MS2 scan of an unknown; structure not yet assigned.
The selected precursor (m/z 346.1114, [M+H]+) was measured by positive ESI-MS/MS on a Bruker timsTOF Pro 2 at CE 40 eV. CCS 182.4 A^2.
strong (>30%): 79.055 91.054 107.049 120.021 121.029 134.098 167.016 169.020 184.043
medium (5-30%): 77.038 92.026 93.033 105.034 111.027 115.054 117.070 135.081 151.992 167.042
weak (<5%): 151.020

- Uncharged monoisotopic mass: 345.1035
- Which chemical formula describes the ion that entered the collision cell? C18H20NO4S+
- Identify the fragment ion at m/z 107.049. C7H7O+
- Which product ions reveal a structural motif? 105.034 = benzoyl; 77.038 = phenyl
- Give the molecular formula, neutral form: C18H19NO4S
- double_bond_equivalents: 10
- Which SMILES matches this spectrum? CCC(NC(=O)c1ccc(S(C)=O)cc1)(C(=O)O)c1ccccc1
